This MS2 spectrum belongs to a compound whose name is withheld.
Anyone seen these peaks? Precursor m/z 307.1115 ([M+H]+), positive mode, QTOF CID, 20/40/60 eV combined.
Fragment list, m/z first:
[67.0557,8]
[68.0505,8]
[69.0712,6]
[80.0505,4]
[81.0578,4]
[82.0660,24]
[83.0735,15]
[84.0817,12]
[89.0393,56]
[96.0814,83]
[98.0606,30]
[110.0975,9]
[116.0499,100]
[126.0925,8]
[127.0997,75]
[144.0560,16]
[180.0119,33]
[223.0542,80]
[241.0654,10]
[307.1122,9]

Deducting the [M+H]+ adduct from the precursor gives 307.1115 - 1.0073 = 306.1042 Da.
Of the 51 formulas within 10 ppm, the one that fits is C15H18N2O3S (+1.3 ppm, RDBE 8).
Proposed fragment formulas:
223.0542 C10H11N2O2S+, loss of C5H8O
180.0119 C8H6NO2S+, loss of C7H13NO
127.0997 C7H13NO+, loss of C8H6NO2S
116.0499 C8H6N+, loss of C7H13NO3S
98.0606 C5H8NO+, loss of C10H11NO2S
96.0814 C6H10N+, loss of C9H9NO3S
89.0393 C7H5+, loss of C8H14N2O3S
Likely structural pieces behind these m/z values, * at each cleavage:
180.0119 *S(=O)(=O)c1ccc(C#N)c(C)c1
127.0997 *N1CCOCC2(CC2)C1
116.0499 *c1ccc(C#N)c(C)c1
89.0393 *c1ccc(*)c(C)c1
Record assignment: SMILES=Cc1cc(S(=O)(=O)N2CCOCC3(CC3)C2)ccc1C#N; formula=C15H18N2O3S
